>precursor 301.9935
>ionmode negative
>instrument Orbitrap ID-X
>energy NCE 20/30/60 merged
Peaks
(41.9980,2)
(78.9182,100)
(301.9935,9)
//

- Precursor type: [M-H]-
- Best-fit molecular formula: C13H10BrN3O
- Functional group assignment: amide, benzene ring, pyridine, aryl bromide
- Inferred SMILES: c1(C=NNC(=O)c2ccccc2Br)ccncc1
- What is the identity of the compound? 2-bromo-N'-[(E)-pyridin-4-ylmethylidene]benzohydrazide
